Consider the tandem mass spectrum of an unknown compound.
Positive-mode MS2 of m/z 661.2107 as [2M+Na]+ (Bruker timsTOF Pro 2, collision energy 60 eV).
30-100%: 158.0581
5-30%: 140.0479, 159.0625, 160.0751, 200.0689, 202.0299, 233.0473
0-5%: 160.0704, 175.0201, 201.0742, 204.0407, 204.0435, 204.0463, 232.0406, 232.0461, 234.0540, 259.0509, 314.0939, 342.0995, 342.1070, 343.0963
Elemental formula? C14H17N5O2S. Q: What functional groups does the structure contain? amide, methoxy, thioether, benzene ring. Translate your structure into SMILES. COc1ccccc1CNC(=O)CSc1nnnn1C1CC1.
